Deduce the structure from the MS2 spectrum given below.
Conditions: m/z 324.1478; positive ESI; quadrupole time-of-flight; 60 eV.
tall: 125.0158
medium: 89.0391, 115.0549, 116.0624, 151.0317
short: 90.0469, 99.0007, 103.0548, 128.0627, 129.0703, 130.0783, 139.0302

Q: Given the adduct [M+H]+, what is the neutral mass? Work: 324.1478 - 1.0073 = 323.1405 Da.
Only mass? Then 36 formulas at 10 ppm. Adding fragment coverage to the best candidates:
C16H22ClN3O2 +1.5 ppm, 99%
C19H18FN3O -8.9 ppm, 98%
C12H18ClN9 +9.8 ppm, 99%
On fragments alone C16H22ClN3O2 and C12H18ClN9 are a draw. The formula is C16H22ClN3O2 (+1.5 ppm, RDBE 7).
Assigned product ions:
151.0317 C9H8Cl+, loss of C7H15N3O2
125.0158 C7H6Cl+, loss of C9H17N3O2; chlorobenzyl
116.0624 C9H8+, loss of C7H15ClN3O2
115.0549 C9H7+, loss of C7H16ClN3O2
89.0391 C7H5+, loss of C9H18ClN3O2
The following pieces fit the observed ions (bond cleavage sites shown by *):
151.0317 *CCC(*)c1ccc(Cl)cc1
125.0158 *C(*)c1ccc(Cl)cc1
What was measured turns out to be NC(=O)NCCC(=O)N1CCCCCC1c1ccc(Cl)cc1, i.e. C16H22ClN3O2.
